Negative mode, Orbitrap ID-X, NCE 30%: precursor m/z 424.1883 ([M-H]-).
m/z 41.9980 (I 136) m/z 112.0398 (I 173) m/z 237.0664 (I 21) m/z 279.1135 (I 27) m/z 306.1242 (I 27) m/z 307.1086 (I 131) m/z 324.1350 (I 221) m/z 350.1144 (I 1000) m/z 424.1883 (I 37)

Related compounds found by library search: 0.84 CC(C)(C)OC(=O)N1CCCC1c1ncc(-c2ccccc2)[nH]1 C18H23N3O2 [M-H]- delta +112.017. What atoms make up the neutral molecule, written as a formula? C23H27N3O5. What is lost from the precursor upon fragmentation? C5H8O2 (a Boc group, as isobutene + CO2) to 324.1350. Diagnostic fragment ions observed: 41.9980 = cyanate. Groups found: lactam, imide, carbamate, benzene ring, alkyne. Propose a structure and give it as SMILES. C1CC(N2Cc3c(C#CCCCNC(=O)OC(C)(C)C)cccc3C2=O)C(=O)NC1=O.
